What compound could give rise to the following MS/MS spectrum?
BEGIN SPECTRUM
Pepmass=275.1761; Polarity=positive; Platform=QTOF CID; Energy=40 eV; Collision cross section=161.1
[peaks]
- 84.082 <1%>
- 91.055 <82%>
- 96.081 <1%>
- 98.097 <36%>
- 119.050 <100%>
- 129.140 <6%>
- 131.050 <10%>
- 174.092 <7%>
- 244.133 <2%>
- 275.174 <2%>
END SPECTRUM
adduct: [M+H]+
neutral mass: 274.1681
precursor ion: C16H23N2O2+
fragments: 174.092 C11H12NO+, 131.050 C9H7O+, 129.140 C7H17N2+, 119.050 C8H7O+, 98.097 C6H12N+, 91.055 C7H7+
diagnostic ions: 91.055 = benzyl/tropylium
formula: C16H22N2O2
smiles: CNCC1CCCN(C(=O)C2COc3ccccc32)C1
